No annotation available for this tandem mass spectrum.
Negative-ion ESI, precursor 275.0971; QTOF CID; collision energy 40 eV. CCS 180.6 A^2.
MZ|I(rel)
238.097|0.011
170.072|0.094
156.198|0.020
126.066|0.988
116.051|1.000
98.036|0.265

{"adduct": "[M-H]-", "formula": "C13H16N4OS", "groups": "amide, benzene ring", "smiles": "CCNC(=O)CNc1nnc(Cc2ccccc2)s1"}
